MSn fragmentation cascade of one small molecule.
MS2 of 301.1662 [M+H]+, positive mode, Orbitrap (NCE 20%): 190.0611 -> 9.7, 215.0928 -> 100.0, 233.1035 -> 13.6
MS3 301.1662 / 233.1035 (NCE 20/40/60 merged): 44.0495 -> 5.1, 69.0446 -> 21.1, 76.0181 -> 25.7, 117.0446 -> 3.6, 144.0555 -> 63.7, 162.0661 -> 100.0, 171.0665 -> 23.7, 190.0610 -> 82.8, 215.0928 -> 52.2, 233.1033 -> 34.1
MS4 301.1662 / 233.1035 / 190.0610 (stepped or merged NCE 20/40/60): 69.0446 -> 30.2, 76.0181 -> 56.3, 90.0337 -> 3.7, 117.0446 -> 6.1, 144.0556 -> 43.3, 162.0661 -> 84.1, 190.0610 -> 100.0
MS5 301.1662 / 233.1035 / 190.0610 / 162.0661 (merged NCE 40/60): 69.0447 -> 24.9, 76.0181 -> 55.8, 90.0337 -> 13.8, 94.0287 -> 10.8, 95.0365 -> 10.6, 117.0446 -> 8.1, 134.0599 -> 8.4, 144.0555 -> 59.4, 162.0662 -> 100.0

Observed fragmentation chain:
C16H21N4O2+, minus C5H8 gives C11H13N4O2+, minus C2H5N gives C9H8N3O2+, minus CO gives C8H8N3O+
Determine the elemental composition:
C16H20N4O2
Elucidated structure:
CCC1(C)COCCN1C(=O)c1cc(-n2cccn2)ccn1
